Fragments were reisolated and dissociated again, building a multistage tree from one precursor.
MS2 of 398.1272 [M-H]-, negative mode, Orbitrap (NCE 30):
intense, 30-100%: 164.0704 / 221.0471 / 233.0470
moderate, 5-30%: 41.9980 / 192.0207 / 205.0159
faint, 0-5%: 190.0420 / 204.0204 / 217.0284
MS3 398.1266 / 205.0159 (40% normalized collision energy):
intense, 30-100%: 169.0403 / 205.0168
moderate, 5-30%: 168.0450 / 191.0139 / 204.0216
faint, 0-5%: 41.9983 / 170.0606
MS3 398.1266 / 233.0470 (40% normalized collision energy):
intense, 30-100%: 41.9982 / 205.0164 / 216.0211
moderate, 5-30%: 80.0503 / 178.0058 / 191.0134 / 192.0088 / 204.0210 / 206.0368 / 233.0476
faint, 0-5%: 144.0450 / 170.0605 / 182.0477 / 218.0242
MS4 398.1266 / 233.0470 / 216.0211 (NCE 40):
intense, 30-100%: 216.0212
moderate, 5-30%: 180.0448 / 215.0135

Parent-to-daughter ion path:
C21H21ClN3O3-, minus C11H15NO2 gives C10H6ClN2O-
C21H21ClN3O3-, minus C9H11NO2 gives C12H10ClN2O-, minus H3N gives C12H7ClNO-
Which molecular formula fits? C21H22ClN3O3
What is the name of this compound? 8'-CHLORO-1-(4-ETHOXYBENZOYL)-3',4'-DIHYDRO-1'H-SPIRO[PIPERIDINE-4,2'-QUINAZOLIN]-4'-ONE
Translate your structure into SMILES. CCOc1ccc(C(=O)N2CCC3(CC2)NC(=O)c2cccc(Cl)c2N3)cc1
